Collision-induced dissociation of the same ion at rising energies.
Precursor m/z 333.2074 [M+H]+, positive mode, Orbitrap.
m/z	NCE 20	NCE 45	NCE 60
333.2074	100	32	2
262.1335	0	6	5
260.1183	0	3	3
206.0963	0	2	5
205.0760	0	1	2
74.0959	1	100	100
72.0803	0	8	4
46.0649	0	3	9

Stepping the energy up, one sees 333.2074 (C21H25N4+) lose its lead to 74.0959 (C4H12N+).
Annotated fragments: 74.0959 C4H12N+
Which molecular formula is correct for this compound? C21H24N4
Resolved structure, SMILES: CCN(C=Nc1nc2c(c(-c3ccccc3)c1C#N)CCCC2)CC
